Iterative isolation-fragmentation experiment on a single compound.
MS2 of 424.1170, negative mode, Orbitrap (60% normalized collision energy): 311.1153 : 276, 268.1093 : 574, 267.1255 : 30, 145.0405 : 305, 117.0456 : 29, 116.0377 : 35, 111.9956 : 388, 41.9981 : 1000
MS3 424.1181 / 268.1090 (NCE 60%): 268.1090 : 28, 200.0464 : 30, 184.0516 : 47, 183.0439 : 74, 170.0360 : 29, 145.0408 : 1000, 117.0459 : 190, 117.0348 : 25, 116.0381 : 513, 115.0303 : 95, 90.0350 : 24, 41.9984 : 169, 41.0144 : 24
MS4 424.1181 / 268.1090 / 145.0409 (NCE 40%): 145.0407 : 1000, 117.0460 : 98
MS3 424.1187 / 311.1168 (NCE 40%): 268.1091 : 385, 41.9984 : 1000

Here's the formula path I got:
C21H19ClN5O3-, minus C6H5ClN2O gives C15H14N3O2-, minus C7H9NO gives C8H5N2O-
C21H19ClN5O3-, minus C5H4ClN gives C16H15N4O3-
How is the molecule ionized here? [M-H]-. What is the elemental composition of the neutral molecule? C21H20ClN5O3. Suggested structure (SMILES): O=C(NCC1CCCN(C(=O)c2n[nH]c3ccccc3c2=O)C1)c1ccncc1Cl.
